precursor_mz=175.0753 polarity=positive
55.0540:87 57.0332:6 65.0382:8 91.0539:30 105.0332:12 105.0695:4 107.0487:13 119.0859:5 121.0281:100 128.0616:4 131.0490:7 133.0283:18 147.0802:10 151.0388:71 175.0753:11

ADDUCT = [M+H-H2O]+
NEUTRAL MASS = 192.0786
CANDIDATE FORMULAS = C11H12O3 (-0.3 ppm), C9H14F2S (+0.8 ppm), C6H13ClN4O (+4.2 ppm)
FORMULA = C11H12O3
FRAGMENTS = 147.0802 C10H11O+; 133.0283 C8H5O2+; 121.0281 C7H5O2+; 107.0487 C7H7O+; 105.0332 C7H5O+; 91.0539 C7H7+; 65.0382 C5H5+; 55.0540 C4H7+
NEUTRAL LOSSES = CO (carbon monoxide) to 147.0802
DIAGNOSTIC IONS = 105.0332 = benzoyl
SMILES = c1(C(=O)O)ccccc1OC1CCC1
NAME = 2-cyclobutoxybenzoic acid
INSTRUMENT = Orbitrap ID-X
COLLISION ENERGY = 30% (normalized)
